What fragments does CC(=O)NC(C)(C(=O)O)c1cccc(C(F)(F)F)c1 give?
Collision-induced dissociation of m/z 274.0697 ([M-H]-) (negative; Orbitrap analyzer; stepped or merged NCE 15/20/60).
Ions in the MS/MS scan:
0-5%:
41.003	41.998	57.034	84.045	215.056
5-30%:
145.027	187.073	228.063
30-100%:
230.079
